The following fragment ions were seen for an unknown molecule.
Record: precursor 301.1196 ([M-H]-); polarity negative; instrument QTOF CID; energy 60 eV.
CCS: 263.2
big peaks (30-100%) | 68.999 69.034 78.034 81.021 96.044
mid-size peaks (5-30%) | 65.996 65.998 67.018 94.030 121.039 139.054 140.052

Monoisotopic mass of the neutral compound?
302.1267
Which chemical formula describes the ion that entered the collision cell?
C16H17N2O4-
Calculated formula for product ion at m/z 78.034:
C5H4N-
Top-ranked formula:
C16H18N2O4
Molecular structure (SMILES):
Cc1noc(C)c1C(=O)NCC(C)(C(=O)O)c1ccccc1
Name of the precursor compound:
3-[(3,5-dimethyl-1,2-oxazol-4-yl)formamido]-2-methyl-2-phenylpropanoic acid
